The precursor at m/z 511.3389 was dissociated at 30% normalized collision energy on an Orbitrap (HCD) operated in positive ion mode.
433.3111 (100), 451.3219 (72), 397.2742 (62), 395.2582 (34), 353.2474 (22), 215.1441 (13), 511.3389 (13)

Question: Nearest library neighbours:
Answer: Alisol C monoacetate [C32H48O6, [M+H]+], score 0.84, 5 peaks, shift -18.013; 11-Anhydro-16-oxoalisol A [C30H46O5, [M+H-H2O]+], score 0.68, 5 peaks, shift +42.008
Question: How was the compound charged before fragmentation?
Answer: [M+Na]+
Question: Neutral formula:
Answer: C30H48O5
Question: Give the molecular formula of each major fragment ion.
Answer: 451.3219 C30H43O3+, 433.3111 C30H41O2+, 397.2742 C26H37O3+
Question: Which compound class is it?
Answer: Lipids and lipid-like molecules > Prenol lipids > Triterpenoids
Question: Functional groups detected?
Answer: ketone, alcohol, steroid-type tetracycle
Question: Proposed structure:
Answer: CC1CC(C(O)C(C)(C)O)OC2CC3(C)C(=C12)CC(O)C1C2(C)CCC(=O)C(C)(C)C2CCC13C
Question: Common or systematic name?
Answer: alisol F
